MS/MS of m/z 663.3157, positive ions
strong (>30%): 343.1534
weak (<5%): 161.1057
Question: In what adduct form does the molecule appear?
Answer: [2M+Na]+
Question: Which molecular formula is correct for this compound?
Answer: C19H20N4O
Question: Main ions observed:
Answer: 343.1534 C19H20N4NaO+
Question: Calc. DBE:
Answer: 12
Question: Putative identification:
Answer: 1-methyl-4-{[5-(4-methylphenyl)-1,3,4-oxadiazol-2-yl]methyl}-1,2,3,4-tetrahydroquinoxaline
Question: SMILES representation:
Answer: Cc1ccc(-c2nnc(CN3CCN(C)c4ccccc43)o2)cc1
Question: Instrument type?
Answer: Bruker timsTOF Pro 2
Question: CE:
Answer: 20/40/60 eV combined
Question: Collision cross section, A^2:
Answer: 253.3
